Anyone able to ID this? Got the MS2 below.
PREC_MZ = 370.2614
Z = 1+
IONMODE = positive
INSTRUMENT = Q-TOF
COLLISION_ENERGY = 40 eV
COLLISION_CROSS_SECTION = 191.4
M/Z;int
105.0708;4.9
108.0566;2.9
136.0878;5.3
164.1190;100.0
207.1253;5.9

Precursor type [M+H]+; M(neutral) = 370.2614 - 1.0073 = 369.2541 Da.
Taking C21H31N5O from the 19 candidates at 10 ppm (+3.4 ppm error, RDBE 9).
Going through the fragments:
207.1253 C10H15N4O+, loss of C11H17N
164.1190 C9H14N3+, loss of C12H18N2O
136.0878 C7H10N3+, loss of C14H22N2O
105.0708 C8H9+, loss of C13H23N5O
Verdict: c1ccc(C)c(CC(C)(C)NC(=O)NC2CCCN(c3cnn(C)c3)C2)c1 (formula C21H31N5O).
